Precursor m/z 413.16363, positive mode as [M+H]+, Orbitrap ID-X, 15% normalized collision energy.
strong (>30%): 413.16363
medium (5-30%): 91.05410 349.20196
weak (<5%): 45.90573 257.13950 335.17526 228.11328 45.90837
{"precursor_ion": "C21H25N4O3S+", "fragments": "91.05410 C7H7+", "formula": "C21H24N4O3S", "groups": "sulfonamide, benzene ring, pyrrolidine, pyrimidine", "smiles": "CN(C1CCN(c2nc3ccccc3c(=O)n2C)C1)S(=O)(=O)Cc1ccccc1"}
